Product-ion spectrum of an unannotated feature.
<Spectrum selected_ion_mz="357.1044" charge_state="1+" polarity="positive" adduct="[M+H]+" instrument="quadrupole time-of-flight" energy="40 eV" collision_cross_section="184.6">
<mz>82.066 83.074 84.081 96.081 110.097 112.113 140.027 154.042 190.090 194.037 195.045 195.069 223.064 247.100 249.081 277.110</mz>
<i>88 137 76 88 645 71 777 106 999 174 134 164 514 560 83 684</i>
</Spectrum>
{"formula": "C16H21ClN2O3S", "groups": "lactam; sulfone; tertiary amine; benzene ring; piperidine; aryl chloride", "smiles": "CS(=O)(=O)C1CCCN(C2CCN(c3cccc(Cl)c3)C2=O)C1"}
